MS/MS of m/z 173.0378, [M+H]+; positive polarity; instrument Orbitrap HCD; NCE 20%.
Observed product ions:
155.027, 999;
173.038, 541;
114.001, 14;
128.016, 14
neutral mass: 172.0306
formula: C6H8N2O2S
rdbe: 4
smiles: c1(NC)snc(C)c1C(=O)O
name: 3-methyl-5-(methylamino)-1,2-thiazole-4-carboxylic acid
